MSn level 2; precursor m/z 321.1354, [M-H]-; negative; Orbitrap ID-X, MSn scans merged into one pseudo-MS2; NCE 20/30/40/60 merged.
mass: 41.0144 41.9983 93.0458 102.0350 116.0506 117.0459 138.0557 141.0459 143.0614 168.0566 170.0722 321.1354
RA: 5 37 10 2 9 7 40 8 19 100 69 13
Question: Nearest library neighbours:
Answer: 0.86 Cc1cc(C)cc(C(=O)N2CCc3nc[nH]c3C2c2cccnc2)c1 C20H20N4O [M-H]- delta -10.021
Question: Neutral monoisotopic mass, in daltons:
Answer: 322.1430
Question: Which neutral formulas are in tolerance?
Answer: C14H23FO7 (-0.3 ppm), C18H18N4O2 (-0.9 ppm), C10H22N6O4S (+1.1 ppm), C15H24F2O3S (+3.9 ppm); 20 CHNOPSFCl formulas within 5 ppm
Question: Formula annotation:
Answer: C18H18N4O2
Question: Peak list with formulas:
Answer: 170.0722 C10H8N3-, 168.0566 C10H6N3-, 143.0614 C9H7N2-, 138.0557 C7H8NO2-, 41.9983 CNO-
Question: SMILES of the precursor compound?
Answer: Cc1cc(C(=O)N2CCc3[nH]cnc3C2c2cccnc2)oc1C
